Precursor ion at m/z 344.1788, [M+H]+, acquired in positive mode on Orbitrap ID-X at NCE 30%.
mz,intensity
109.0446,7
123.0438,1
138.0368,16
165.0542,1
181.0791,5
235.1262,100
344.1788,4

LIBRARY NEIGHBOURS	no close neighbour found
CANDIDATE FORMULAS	C19H25N3OS (-0.9 ppm), C10H25N5O8 (+3.5 ppm), C11H24ClF2N7O (+4.8 ppm); 20 CHNOPSFCl formulas within 5 ppm
FORMULA	C19H25N3OS
FRAGMENTS	235.1262 C13H19N2S+; 181.0791 C9H13N2S+; 138.0368 C7H8NS+
GROUPS	tertiary amine; pyridine; piperidine; thiazole
SMILES	Cc1cccc(OCC2CCCN(Cc3csc(C4CC4)n3)C2)n1
NAME	2-({1-[(2-cyclopropyl-1,3-thiazol-4-yl)methyl]piperidin-3-yl}methoxy)-6-methylpyridine
